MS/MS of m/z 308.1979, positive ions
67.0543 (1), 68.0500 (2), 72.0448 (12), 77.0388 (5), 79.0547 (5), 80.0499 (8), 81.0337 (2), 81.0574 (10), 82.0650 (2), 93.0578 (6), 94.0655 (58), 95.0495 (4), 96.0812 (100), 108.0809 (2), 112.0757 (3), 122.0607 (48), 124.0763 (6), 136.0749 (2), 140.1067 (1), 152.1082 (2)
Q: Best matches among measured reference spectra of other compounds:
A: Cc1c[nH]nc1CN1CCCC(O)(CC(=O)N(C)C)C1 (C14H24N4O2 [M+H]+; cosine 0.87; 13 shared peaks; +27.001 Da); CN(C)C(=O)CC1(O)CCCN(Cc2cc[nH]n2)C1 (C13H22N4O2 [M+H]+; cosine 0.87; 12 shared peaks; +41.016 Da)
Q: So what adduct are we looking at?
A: [M+H]+
Q: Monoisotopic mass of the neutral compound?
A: 307.1896
Q: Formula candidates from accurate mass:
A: C16H25N3O3 (+3.4 ppm), C11H23F2N7O (-8.4 ppm), C21H25NO (-9.7 ppm); 15 CHNOPSFCl formulas within 10 ppm
Q: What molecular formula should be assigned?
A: C16H25N3O3
Q: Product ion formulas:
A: 122.0607 C7H8NO+, 96.0812 C6H10N+, 94.0655 C6H8N+
Q: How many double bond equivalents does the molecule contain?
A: 6
Q: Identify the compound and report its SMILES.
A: Cc1ccc(O)c(CN2CCCC(O)(CC(=O)N(C)C)C2)n1
Q: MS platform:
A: Bruker timsTOF Pro 2
Q: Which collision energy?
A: 60 eV
Q: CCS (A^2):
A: 173.7
